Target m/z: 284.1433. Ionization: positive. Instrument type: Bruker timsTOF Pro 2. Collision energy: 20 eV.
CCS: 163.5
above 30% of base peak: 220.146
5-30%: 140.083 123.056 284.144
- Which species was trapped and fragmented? [M+H]+
- What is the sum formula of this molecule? C13H21N3O2S
- Compound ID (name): 1-ethyl-N-(3-methanesulfinylcyclohexyl)-1H-pyrazole-3-carboxamide
- Structure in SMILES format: CCn1ccc(C(=O)NC2CCCC(S(C)=O)C2)n1
